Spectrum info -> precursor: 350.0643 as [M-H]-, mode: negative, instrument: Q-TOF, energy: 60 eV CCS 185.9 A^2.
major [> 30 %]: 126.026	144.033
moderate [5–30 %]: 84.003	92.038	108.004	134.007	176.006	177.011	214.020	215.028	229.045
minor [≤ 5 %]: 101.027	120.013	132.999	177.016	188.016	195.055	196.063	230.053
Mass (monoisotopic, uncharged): 351.0711
What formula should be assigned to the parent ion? C15H16N3O3S2-
MS2 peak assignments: 229.045 C12H9N2OS-, 215.028 C11H7N2OS-, 214.020 C11H6N2OS-, 177.011 C8H5N2OS-, 176.006 C8H4N2OS-, 134.007 C7H4NS-, 126.026 C5H6N2S-, 101.027 C7H3N-
Peak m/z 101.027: C7H3N-
What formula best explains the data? C15H17N3O3S2
RDBE: 9
Does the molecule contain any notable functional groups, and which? amide, sulfonamide, benzene ring, thiazole
Can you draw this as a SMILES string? Cc1sc(NC(=O)c2cccc(S(=O)(=O)NC3CC3)c2)nc1C
